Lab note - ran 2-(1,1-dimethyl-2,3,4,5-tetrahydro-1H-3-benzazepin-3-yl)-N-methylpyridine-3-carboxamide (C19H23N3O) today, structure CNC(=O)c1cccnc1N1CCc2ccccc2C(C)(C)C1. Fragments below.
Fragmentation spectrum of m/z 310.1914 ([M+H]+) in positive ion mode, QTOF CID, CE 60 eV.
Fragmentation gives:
- S, above 30% of base peak: 142.078; 129.070; 128.062; 141.070; 115.055; 91.055; 105.070; 117.070; 78.035; 231.092
- M, 5-30%: 147.056; 127.055
Ion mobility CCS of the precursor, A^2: 173.6
